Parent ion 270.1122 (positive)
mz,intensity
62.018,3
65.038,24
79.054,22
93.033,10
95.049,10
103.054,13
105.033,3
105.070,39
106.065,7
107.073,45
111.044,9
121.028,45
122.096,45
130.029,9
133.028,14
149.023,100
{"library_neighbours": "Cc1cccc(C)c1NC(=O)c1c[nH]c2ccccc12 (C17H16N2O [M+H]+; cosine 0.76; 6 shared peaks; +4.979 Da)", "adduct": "[M+H]+", "neutral_mass": "269.1052", "formula": "C16H15NO3", "class": "Benzenoids > Benzene and substituted derivatives > Anilides", "smiles": "Cc1cccc(C)c1NC(=O)c1ccccc1C(=O)O", "name": "Ftaxilide", "instrument": "Orbitrap ID-X", "collision_energy": "60% (normalized)"}
